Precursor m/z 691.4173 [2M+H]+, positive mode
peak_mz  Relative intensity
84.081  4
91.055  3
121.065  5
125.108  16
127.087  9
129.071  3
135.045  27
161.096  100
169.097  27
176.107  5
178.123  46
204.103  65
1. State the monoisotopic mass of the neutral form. 345.2052
2. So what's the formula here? C19H27N3O3
3. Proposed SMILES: COc1ccc(C2CCN(C(=O)NC3CCN(C(C)=O)CC3)C2)cc1
4. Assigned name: N-(1-acetylpiperidin-4-yl)-3-(4-methoxyphenyl)pyrrolidine-1-carboxamide
5. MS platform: Bruker timsTOF Pro 2
6. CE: 60 eV
7. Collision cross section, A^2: 269.6
